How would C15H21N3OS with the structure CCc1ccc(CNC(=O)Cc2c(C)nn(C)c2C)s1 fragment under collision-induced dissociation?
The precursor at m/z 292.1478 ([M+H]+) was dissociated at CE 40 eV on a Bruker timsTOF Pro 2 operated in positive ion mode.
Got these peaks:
(125.0426,1.00)
(123.0923,0.35)
(91.0545,0.22)
(97.0108,0.14)
(110.0186,0.10)
(168.1139,0.05)
(79.0543,0.04)
(82.0655,0.04)
(81.0700,0.03)
(151.0877,0.03)
CCS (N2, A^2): 176.5
